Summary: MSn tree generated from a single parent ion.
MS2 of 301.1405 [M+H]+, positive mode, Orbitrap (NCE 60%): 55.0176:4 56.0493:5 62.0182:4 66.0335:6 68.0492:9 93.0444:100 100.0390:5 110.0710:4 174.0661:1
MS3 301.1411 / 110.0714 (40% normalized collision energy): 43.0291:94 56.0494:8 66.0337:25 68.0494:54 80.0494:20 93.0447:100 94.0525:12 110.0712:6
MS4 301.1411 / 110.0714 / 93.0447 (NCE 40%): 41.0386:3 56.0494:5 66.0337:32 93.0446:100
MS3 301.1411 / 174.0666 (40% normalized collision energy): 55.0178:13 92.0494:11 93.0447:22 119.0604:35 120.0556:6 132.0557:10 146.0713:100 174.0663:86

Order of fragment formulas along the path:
C14H17N6O2+, minus C9H9N3O2 gives C5H8N3+, minus H3N gives C5H5N2+
C14H17N6O2+, minus C5H9N3O gives C9H8N3O+
Deduce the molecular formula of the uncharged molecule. C14H16N6O2. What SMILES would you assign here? O=C(CCC(=O)NN=Cc1ccc[nH]1)NN=Cc1ccc[nH]1. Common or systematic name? N'1,N'4-bis(1H-pyrrol-2-ylmethylene)succinohydrazide.
